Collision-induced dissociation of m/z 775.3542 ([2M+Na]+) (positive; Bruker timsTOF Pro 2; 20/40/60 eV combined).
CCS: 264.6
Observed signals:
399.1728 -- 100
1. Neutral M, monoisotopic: 376.1821
2. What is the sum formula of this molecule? C20H28N2O3S
